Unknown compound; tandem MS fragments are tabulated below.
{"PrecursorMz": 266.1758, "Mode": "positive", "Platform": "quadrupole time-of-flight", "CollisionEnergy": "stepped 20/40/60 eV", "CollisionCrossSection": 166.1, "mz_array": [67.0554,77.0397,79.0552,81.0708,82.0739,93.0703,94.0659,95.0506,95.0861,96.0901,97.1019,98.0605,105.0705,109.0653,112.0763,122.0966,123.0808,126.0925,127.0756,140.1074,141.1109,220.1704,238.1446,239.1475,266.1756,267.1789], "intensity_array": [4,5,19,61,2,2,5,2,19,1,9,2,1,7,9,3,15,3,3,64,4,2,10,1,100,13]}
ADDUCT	[M+H]+
FRAGMENTS	140.1074 C8H14NO+, 123.0808 C8H11O+, 95.0861 C7H11+, 81.0708 C6H9+, 79.0552 C6H7+
FORMULA	C15H23NO3
GROUPS	carboxylic acid; amide
SMILES	C=CCC1(C(=O)NC2CCC(C(=O)O)CC2)CCC1
